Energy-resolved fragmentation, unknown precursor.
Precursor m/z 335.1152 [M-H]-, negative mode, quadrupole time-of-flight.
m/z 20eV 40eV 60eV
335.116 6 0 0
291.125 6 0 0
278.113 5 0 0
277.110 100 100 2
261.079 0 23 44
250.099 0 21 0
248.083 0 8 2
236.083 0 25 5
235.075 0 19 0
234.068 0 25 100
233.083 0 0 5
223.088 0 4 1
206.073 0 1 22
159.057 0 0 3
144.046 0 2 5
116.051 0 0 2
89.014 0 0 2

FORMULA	C18H16N4O3
SMILES	Cn1cc(-c2ccnc(C=Cc3cccc(OCC(=O)O)c3)n2)cn1
NAME	2-(3-{2-[4-(1-methyl-1H-pyrazol-4-yl)pyrimidin-2-yl]ethenyl}phenoxy)acetic acid
